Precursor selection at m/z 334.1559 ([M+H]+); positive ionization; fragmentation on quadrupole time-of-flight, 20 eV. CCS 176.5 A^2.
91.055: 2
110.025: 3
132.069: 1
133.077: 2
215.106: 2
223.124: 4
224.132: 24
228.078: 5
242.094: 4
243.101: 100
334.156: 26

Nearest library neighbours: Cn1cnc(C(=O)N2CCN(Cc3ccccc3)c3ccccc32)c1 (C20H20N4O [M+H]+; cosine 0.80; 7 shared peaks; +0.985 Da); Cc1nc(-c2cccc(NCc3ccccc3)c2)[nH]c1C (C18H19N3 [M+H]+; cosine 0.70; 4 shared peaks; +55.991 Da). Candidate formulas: C20H19N3O2 (+2.7 ppm), C10H26ClFN5O2P (-3.1 ppm), C12H20F5N3O2 (+3.2 ppm); 48 CHNOPSFCl formulas within 10 ppm. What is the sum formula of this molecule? C20H19N3O2. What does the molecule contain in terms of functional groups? amide; aniline nitrogen; benzene ring. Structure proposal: c1cccc(CN2CCN(C(=O)c3ncoc3C)c3ccccc32)c1.
